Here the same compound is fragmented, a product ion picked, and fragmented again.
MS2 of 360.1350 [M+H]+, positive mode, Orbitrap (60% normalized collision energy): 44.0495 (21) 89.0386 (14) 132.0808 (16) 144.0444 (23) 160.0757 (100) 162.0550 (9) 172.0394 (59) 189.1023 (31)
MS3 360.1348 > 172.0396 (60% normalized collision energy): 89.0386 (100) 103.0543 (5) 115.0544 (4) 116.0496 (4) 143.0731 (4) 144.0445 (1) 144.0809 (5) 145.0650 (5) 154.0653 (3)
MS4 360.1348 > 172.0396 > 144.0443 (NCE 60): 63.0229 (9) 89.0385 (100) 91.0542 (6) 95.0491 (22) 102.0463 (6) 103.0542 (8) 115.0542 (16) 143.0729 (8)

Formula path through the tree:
C21H18N3O3+ -(C11H12N2O)-> C10H6NO2+ -(CO)-> C9H6NO+
Formula: C21H17N3O3
Smiles: O=C(c1c[nH]c(=O)c2ccccc12)N1CCC2(C1)C(=O)Nc1ccccc12
